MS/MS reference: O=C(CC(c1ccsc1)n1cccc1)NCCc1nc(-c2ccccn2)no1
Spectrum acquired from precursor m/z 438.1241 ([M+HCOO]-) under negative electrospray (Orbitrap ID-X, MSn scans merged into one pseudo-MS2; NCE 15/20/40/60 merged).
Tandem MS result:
++ 5-30% | 160.050 176.053 [C10H10NS-] 392.117
+++ above 30% of base peak | 41.998 [CNO-] 44.998 66.035 [C4H4N-] 152.017 [C7H6NOS-] 219.058
